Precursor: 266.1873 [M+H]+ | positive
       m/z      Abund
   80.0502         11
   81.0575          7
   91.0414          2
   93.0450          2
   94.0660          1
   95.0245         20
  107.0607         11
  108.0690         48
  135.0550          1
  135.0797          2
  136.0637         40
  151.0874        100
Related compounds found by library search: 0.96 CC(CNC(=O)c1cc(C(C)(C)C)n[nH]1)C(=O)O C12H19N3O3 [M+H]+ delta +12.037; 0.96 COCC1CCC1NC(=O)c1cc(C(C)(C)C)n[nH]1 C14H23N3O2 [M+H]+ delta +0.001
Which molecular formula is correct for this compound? C14H23N3O2
Molecular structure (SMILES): CC1(C)CN(C(=O)c2cc(C(C)(C)C)n[nH]2)CCO1
Which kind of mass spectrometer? Bruker timsTOF Pro 2
Which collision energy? 60 eV
CCS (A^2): 165.8
